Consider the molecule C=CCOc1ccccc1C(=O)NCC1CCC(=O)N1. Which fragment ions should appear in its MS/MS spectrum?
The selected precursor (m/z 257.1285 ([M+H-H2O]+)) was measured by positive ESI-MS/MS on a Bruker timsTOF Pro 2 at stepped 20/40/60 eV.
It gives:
s over 30%: m/z 98.060 161.071 216.090 257.129
m 5 to 30%: m/z 70.066 120.046 132.045 133.076
CCS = 156.2
